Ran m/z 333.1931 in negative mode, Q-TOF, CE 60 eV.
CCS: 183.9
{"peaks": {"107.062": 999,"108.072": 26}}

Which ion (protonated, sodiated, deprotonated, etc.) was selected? [M-H]-. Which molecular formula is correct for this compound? C17H26N4O3. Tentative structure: CCOC1CCCN(C(=O)NCCC(=O)Nc2ccc(C)cn2)C1.
